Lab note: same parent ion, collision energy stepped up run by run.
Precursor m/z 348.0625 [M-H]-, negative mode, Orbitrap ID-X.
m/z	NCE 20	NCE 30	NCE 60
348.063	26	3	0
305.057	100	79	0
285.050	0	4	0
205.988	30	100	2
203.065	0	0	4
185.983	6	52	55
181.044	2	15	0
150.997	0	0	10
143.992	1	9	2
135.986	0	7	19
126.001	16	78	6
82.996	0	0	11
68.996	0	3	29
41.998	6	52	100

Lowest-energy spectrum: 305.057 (C12H12F3N2O2S-) on top. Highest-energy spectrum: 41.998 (CNO-) on top.
FRAGMENTS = 305.057 C12H12F3N2O2S-; 185.983 C7H2F2NOS-; 135.986 C6H2NOS-; 82.996 C4H3S-; 68.996 CF3-; 41.998 CNO-
FORMULA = C13H14F3N3O3S
SMILES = CC(C)CN1C(=O)NC(NC(=O)c2cccs2)(C(F)(F)F)C1=O
